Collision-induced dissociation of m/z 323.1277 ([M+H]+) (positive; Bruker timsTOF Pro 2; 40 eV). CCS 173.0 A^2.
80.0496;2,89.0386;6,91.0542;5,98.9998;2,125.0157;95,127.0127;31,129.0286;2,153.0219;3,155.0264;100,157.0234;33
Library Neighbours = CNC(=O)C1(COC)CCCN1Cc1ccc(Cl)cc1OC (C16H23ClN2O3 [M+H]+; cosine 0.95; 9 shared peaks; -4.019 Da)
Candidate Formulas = C10H16F2N6O4 (+1.0 ppm), C15H19ClN4O2 (+2.4 ppm), C10H19FN6O3S (-5.9 ppm), C13H23FN2O2S2 (+6.0 ppm), C12H19FN2O7 (+8.7 ppm); 58 CHNOPSFCl formulas within 10 ppm
Formula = C15H19ClN4O2
Fragments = 155.0264 C8H8ClO+, 125.0157 C7H6Cl+, 91.0542 C7H7+, 89.0386 C7H5+
Diagnostic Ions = 125.0157 = chlorobenzyl; 91.0542 = benzyl/tropylium
Smiles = [nH]1cc(C2CN(Cc3ccc(Cl)cc3OC)CC2OC)nn1
